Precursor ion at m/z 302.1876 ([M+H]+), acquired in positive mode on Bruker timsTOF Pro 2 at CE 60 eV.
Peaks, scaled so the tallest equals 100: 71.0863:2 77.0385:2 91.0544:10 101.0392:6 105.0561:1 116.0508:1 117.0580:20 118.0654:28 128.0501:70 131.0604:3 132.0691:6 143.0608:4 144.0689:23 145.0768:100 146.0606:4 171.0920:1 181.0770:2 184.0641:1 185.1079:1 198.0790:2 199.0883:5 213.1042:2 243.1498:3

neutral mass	301.1790
precursor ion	C17H24N3O2+
formula	C17H23N3O2
rdbe	8
groups	amide, benzene ring, indole
smiles	CCC(C)(C)C(=O)Nc1ccc2ccn(CC(=O)NC)c2c1
